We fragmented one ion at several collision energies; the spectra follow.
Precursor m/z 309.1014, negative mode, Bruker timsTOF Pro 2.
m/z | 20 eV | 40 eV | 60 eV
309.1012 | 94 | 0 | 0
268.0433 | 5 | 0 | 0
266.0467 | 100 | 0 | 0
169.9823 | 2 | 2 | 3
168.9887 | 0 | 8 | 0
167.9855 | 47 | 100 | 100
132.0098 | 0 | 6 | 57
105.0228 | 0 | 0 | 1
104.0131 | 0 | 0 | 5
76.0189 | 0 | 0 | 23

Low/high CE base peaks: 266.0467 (C12H11ClN2O3-) / 167.9855 (C7H3ClNO2-).
Which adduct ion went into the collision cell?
[M-H]-
From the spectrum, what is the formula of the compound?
C15H19ClN2O3
SMILES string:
CC(C)Oc1ccc(NC(=O)C2CCCC(=O)N2)c(Cl)c1
